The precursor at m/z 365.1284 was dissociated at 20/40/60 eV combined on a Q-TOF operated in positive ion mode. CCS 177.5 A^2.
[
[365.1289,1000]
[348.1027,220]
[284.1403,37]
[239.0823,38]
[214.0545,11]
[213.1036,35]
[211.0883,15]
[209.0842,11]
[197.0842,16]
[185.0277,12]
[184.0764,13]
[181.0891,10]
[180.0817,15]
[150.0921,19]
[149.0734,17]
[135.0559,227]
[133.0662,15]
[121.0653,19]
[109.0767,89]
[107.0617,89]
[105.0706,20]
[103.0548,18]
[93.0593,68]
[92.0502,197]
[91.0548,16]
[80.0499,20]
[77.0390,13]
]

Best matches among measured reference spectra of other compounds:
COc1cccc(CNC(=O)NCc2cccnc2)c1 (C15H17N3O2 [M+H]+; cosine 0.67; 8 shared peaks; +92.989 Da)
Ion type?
[M+H]+
Possible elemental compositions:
C16H26ClFN2S2 (+0.3 ppm), C16H20N4O4S (+1.6 ppm), C15H25ClN2O4S (-3.4 ppm), C12H19F2N6O3P (-3.6 ppm), C15H25Cl2F3O2 (+7.6 ppm); 109 CHNOPSFCl formulas within 10 ppm
Suggest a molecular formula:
C16H20N4O4S
Interpreted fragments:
348.1027 C16H18N3O4S+; 284.1403 C16H18N3O2+; 135.0559 C7H7N2O+; 109.0767 C6H9N2+; 107.0617 C6H7N2+; 92.0502 C6H6N+
How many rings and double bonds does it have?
9
What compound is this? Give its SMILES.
COc1ccc(CCNC(=O)NCc2cccnc2)cc1S(N)(=O)=O
